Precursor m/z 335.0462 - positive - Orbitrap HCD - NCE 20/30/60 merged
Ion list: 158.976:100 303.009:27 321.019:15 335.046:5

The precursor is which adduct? [M+H]+. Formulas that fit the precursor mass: C15H12Cl2N4O (+0.3 ppm), C14H12ClN4O2P (+0.8 ppm), C14H14F3O2PS (-4.5 ppm); 58 CHNOPSFCl formulas within 5 ppm. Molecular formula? C15H12Cl2N4O. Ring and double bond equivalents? 11. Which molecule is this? Adjudin. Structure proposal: NNC(=O)c1nn(Cc2ccc(Cl)cc2Cl)c2ccccc12.
